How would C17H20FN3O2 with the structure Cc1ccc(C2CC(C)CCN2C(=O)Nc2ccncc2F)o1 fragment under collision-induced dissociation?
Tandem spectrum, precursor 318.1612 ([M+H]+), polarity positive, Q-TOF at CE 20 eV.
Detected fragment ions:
'113.051' '100' C5H6FN2+
'206.118' '85' C12H16NO2+
'318.161' '53' C17H21FN3O2+
'98.097' '48' C6H12N+
'180.139' '18' C11H18NO+
'139.031' '17' C6H4FN2O+
'95.050' '13' C6H7O+
'163.112' '13' C11H15O+
'164.108' '10'
'148.076' '3'
'163.076' '2' C10H11O2+
